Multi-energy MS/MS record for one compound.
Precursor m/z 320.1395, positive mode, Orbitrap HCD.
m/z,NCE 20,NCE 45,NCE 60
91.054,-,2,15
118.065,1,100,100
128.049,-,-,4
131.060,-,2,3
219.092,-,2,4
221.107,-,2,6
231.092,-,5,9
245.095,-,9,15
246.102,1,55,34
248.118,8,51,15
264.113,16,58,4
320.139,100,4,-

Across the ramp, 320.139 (C19H18N3O2+) is the base peak at the low end and 118.065 (C8H8N+) at the high end.
Determine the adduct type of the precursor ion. [M+H]+. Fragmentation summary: 264.113 C16H14N3O+; 248.118 C16H14N3+; 246.102 C16H12N3+; 118.065 C8H8N+; 91.054 C7H7+. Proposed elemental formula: C19H17N3O2. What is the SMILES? c1ccc2c(c1)N(c1nc(C(=O)OCC)nc3ccccc13)CC2. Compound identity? ethyl 4-(2,3-dihydro-1H-indol-1-yl)quinazoline-2-carboxylate.
